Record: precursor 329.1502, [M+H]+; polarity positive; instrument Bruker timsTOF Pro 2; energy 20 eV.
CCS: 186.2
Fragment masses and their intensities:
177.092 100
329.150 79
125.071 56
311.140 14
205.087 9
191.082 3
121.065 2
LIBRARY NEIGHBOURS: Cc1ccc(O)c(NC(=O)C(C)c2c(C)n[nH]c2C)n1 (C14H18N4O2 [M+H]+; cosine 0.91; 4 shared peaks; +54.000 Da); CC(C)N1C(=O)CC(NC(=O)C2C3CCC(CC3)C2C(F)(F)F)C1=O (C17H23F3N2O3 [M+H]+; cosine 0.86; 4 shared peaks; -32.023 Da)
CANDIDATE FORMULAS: C18H20N2O4 (+1.9 ppm), C17H25ClO4 (-3.7 ppm), C16H25FN2S2 (-4.3 ppm); 50 CHNOPSFCl formulas within 10 ppm
FORMULA: C18H20N2O4
FRAGMENTS: 311.140 C18H19N2O3+, 205.087 C12H13O3+, 177.092 C11H13O2+, 125.071 C6H9N2O+
NEUTRAL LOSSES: H2O (water) to 311.140
GROUPS: amide, methoxy, benzene ring, pyridine
SMILES: C(=O)(NCc1cc(=O)cc[nH]1)C1CC1c1cc(OC)ccc1OC
